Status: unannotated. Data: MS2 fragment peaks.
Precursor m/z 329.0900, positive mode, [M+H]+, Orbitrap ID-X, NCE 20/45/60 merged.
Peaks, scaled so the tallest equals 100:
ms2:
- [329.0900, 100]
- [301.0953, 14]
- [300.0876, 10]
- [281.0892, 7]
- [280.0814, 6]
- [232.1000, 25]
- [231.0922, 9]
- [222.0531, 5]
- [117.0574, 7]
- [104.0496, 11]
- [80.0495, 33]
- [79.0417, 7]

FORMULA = C18H11F3N2O
GROUPS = ketone; benzene ring; pyridine; trifluoromethyl
SMILES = n1ccc(C(=O)C=Cc2ccc3ccc(C(F)(F)F)cc3n2)cc1
